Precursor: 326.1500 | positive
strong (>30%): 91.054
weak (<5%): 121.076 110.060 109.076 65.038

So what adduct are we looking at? [M+H]+
Formulas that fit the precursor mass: C18H19N3O3 (+0.3 ppm), C11H19N9OS (-1.9 ppm), C12H20N7O2P (+3.4 ppm); 20 CHNOPSFCl formulas within 5 ppm
Molecular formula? C18H19N3O3
Fragmentation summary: 91.054 C7H7+
Resolved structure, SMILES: O=C(NCc1ccccn1)C1COCC(=O)N1Cc1ccccc1
Instrument: Orbitrap ID-X
Collision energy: 60% (normalized)
